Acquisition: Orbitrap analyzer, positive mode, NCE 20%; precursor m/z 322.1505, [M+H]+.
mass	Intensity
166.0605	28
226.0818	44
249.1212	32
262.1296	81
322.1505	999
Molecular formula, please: C14H19N5O4
Canonical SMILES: COC(=O)Cn1c(N2CCCC2)nc2c1c(=O)n(C)c(=O)n2C
